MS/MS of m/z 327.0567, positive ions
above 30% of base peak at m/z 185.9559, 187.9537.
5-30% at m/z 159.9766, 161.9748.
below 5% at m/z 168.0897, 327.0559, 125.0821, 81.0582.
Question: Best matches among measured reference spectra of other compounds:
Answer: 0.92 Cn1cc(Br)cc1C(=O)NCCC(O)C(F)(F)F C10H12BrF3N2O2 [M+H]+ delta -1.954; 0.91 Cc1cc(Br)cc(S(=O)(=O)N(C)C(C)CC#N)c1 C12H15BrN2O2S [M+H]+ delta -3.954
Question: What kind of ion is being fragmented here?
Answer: [M+H]+
Question: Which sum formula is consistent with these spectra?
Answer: C11H15BrN6O
Question: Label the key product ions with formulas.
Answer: 185.9559 C6H5BrNO+; 168.0897 C6H10N5O+; 159.9766 C5H7BrN+
Question: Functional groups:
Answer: amide; aryl bromide
Question: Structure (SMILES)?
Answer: CCCC(NC(=O)c1cc(Br)cn1C)c1nnn[nH]1
Question: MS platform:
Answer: Bruker timsTOF Pro 2
Question: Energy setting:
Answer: 20 eV
Question: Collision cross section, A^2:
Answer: 168.1
